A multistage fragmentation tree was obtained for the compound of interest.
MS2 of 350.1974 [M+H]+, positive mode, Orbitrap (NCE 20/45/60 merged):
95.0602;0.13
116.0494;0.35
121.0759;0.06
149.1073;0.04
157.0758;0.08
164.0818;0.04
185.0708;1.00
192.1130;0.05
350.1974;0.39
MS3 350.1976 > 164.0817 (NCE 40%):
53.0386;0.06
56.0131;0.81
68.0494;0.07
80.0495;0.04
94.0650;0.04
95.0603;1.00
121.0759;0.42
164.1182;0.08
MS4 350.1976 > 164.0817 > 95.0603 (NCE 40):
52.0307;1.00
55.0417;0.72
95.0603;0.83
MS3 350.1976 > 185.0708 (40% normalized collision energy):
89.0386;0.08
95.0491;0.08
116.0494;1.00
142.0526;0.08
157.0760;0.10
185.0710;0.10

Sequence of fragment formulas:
C20H24N5O+ -(C12H14N2)-> C8H10N3O+ -(C3H3NO)-> C5H7N2+
C20H24N5O+ -(C9H15N3)-> C11H9N2O+
1. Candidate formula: C20H23N5O
2. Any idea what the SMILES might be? c1ccc(-c2cc(C(=O)N3CCC(c4ccnn4C)CC3)n(C)n2)cc1
3. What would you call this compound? 4-(1-methyl-1H-pyrazol-5-yl)-1-(1-methyl-3-phenyl-1H-pyrazole-5-carbonyl)piperidine
